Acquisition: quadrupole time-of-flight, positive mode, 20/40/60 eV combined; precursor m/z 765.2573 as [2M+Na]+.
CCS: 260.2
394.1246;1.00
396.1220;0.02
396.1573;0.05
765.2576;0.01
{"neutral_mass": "371.1337", "formula": "C16H25N3O3S2"}
